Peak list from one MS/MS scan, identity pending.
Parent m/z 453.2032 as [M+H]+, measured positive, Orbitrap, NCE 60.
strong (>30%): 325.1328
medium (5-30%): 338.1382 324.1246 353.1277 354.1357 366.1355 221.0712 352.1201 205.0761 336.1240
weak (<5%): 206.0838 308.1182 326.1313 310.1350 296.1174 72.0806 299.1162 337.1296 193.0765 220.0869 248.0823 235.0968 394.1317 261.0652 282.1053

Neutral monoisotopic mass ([M+H]+): 453.2032 - 1.0073 = 452.1959 Da
With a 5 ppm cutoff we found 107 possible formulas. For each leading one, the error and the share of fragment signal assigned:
C26H24N6O2 -0.3 ppm, 90%
C11H34ClN10O3PS -0.7 ppm, 88%
C18H28N8O4S +1.1 ppm, 90%
C19H29F4N4O2P -1.1 ppm, 87%
Fragment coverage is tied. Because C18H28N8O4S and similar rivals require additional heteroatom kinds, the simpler C26H24N6O2 is chosen (-0.3 ppm; RDBE 18).
So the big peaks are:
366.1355 C22H16N5O+, loss of C4H9NO
354.1357 C21H16N5O+, loss of C5H9NO
352.1201 C21H14N5O+, loss of C5H11NO
336.1240 C21H14N5+, loss of C5H11NO2
324.1246 C20H14N5+, loss of C6H11NO2
221.0712 C14H9N2O+, loss of C12H16N4O
205.0761 C14H9N2+, loss of C12H16N4O2
Each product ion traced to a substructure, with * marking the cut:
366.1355 *COc1cccc(-c2nc(Nc3ccc4[nH]ncc4c3)c3ccccc3n2)c1
354.1357 *Oc1cccc(-c2nc(Nc3ccc4[nH]ncc4c3)c3ccccc3n2)c1
352.1201 *Oc1cccc(-c2nc(Nc3ccc4[nH]ncc4c3)c3ccccc3n2)c1
336.1240 *c1cccc(-c2nc(Nc3ccc4[nH]ncc4c3)c3ccccc3n2)c1
Final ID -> CC(C)NC(=O)COc1cccc(-c2nc(Nc3ccc4[nH]ncc4c3)c3ccccc3n2)c1 | C26H24N6O2
Which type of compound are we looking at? Diazanaphthalenes / Benzodiazines
